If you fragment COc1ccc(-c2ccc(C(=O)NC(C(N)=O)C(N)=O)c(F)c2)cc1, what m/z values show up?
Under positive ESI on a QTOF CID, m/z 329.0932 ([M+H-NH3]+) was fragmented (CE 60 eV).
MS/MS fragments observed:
m/z (Th) & Abund \\
158.0529 & 1000 \\
186.0487 & 855 \\
122.0610 & 709 \\
170.0522 & 617 \\
157.0456 & 406 \\
213.0709 & 196 \\
201.0710 & 192 \\
94.0657 & 168 \\
229.0665 & 160 \\
186.0447 & 117 \\
187.0810 & 103 \\
214.0440 & 99 \\
